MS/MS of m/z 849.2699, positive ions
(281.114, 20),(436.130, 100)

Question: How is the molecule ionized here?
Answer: [2M+Na]+
Question: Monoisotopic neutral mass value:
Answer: 413.1409
Question: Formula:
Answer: C21H23N3O4S
Question: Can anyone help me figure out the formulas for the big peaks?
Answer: 436.130 C21H23N3NaO4S+
Question: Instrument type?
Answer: Bruker timsTOF Pro 2
Question: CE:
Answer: 20/40/60 eV combined
Question: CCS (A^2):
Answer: 288.0
